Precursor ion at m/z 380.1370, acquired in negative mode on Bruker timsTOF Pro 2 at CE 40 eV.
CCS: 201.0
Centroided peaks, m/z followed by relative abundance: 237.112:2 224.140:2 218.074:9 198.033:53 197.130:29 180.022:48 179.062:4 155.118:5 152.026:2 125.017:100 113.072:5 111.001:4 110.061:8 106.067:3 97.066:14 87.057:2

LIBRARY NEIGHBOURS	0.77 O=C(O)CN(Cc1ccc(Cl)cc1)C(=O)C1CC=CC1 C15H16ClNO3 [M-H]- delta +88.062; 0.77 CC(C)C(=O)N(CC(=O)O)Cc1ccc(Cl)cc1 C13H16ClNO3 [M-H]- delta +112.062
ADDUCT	[M-H]-
NEUTRAL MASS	381.1455
FORMULA	C18H24ClN3O4
SMILES	CN(C)C(=O)N1CCC(C(=O)N(CC(=O)O)Cc2ccc(Cl)cc2)CC1
